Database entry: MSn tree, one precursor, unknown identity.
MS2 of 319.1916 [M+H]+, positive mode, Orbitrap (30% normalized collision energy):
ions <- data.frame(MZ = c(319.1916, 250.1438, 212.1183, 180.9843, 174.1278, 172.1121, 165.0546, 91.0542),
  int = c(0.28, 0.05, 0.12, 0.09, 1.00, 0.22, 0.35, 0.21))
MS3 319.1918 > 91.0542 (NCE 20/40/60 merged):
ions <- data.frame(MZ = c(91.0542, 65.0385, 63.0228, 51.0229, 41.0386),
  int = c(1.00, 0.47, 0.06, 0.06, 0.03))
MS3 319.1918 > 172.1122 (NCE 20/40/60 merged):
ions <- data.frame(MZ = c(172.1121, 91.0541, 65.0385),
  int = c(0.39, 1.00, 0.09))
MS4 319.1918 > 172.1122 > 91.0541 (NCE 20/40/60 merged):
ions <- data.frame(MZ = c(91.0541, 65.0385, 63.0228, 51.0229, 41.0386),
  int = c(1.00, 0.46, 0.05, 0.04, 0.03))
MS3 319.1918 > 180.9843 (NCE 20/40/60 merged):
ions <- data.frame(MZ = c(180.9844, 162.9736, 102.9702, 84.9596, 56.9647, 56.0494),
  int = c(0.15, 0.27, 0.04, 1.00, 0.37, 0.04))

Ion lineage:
C20H23N4+ -(C13H16N4)-> C7H7+
C20H23N4+ -(C8H9N3)-> C12H14N+ -(C5H7N)-> C7H7+
Formula	C20H22N4
Smiles	c1ccc(CN2CCC(Nc3ncnc4ccccc34)CC2)cc1
